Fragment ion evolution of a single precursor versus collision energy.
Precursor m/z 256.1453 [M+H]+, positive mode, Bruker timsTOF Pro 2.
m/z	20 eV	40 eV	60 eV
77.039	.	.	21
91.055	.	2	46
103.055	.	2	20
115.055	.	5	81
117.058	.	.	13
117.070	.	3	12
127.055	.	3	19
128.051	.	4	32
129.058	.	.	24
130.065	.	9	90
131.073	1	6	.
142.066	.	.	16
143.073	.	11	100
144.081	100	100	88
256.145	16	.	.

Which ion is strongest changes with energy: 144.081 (C10H10N+) at the low end, 143.073 (C10H9N+) at the high end.
{"fragments": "144.081 C10H10N+; 143.073 C10H9N+; 142.066 C10H8N+; 130.065 C9H8N+; 129.058 C9H7N+; 128.051 C9H6N+; 127.055 C10H7+; 117.058 C8H7N+", "formula": "C15H17N3O", "smiles": "Cc1cn(CC(=O)N(C)CCC#N)c2ccccc12", "name": "N-(2-cyanoethyl)-N-methyl-2-(3-methyl-1H-indol-1-yl)acetamide"}
